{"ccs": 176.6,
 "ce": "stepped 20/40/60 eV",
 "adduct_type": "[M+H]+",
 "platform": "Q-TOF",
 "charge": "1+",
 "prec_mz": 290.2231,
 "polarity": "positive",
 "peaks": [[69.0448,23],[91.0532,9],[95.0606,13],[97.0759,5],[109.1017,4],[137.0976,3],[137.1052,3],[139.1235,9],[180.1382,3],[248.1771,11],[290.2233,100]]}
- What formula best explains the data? C17H27N3O
- Groups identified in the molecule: secondary amine, pyrazole
- Output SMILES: CC(NC1C2CCOC2C12CCC2)c1cnn(C(C)C)c1
- Chemical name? N-{1-[1-(propan-2-yl)-1H-pyrazol-4-yl]ethyl}-4-oxaspiro[bicyclo[3.2.0]heptane-6,1'-cyclobutan]-7-amine
